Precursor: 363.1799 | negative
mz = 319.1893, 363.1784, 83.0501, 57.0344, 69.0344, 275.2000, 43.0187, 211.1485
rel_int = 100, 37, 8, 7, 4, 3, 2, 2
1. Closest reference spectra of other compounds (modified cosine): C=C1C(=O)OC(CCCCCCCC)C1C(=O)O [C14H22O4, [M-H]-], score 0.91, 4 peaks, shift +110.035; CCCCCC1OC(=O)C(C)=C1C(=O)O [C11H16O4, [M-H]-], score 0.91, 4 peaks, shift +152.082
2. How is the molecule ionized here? [M-H]-
3. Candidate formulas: C21H29FO2S (-0.1 ppm), C13H25FN6O5 (+0.4 ppm), C24H28OS (+3.0 ppm), C20H28O6 (-3.9 ppm), C16H24F4N4O (-4.0 ppm); 22 CHNOPSFCl formulas within 5 ppm
4. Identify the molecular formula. C20H28O6
5. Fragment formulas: 319.1893 C19H27O4-; 83.0501 C5H7O-; 69.0344 C4H5O-; 57.0344 C3H5O-
6. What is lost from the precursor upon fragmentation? CO2 (carbon dioxide) to 319.1893
7. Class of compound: Lipids and lipid-like molecules > Prenol lipids
8. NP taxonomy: Terpenoids; Diterpenoids
9. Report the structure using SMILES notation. C=C1CCC2C(C)(CO)C(O)CCC2(C)C1C=CC(=CC(=O)O)C(=O)O
10. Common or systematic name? Andrographic acid
11. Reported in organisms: Andrographis paniculata
12. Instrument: Orbitrap ID-X, MSn scans merged into one pseudo-MS2
13. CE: stepped or merged NCE 20/30/40/60
